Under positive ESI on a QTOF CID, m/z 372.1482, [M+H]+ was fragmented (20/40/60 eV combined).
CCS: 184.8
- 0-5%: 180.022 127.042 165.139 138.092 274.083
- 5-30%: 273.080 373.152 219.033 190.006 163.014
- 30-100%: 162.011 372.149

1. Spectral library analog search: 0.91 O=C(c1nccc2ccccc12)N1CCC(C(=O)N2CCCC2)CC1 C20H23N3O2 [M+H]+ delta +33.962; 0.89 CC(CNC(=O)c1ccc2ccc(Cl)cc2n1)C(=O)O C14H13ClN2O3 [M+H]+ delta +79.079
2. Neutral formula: C20H22ClN3O2
3. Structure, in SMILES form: O=C(c1ccc2ccc(Cl)cc2n1)N1CCC(N2CCCCC2=O)CC1
